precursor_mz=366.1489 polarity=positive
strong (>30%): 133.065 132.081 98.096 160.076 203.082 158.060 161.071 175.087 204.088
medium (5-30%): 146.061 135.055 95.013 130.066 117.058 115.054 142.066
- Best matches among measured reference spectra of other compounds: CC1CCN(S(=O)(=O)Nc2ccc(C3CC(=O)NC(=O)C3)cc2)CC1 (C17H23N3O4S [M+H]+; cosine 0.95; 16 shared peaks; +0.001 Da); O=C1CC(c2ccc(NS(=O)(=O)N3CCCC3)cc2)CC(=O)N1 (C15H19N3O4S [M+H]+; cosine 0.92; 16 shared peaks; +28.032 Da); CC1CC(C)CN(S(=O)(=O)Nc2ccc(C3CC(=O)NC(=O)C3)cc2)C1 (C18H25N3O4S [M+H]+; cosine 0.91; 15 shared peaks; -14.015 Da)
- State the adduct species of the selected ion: [M+H]+
- Which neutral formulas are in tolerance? C17H23N3O4S (+1.9 ppm), C13H23N3O9 (-4.9 ppm), C15H26ClFN3O2P (-5.2 ppm), C17H24ClN5S (-6.8 ppm), C20H17F2N5 (-9.8 ppm); 83 CHNOPSFCl formulas within 10 ppm
- What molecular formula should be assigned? C17H23N3O4S
- Which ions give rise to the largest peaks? 203.082 C11H11N2O2+, 175.087 C10H11N2O+, 161.071 C9H9N2O+, 160.076 C10H10NO+, 158.060 C10H8NO+, 133.065 C9H9O+, 132.081 C9H10N+, 98.096 C6H12N+
- Proposed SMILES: CC1CCCN(S(=O)(=O)Nc2ccc(C3CC(=O)NC(=O)C3)cc2)C1
- Instrument: Bruker timsTOF Pro 2
- Energy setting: 40 eV
- CCS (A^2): 181.3
